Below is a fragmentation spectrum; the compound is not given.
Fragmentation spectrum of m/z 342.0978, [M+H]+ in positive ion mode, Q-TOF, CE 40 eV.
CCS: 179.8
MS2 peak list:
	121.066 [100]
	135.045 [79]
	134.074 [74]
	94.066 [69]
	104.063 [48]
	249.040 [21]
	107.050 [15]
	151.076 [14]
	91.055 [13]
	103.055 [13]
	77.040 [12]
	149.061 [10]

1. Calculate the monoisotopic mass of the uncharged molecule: 341.0897
2. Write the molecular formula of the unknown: C16H17F2NO3S
3. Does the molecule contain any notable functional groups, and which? methoxy, aniline nitrogen, benzene ring
4. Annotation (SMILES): COc1cc(C(C)Nc2ccccc2)ccc1S(=O)(=O)C(F)F
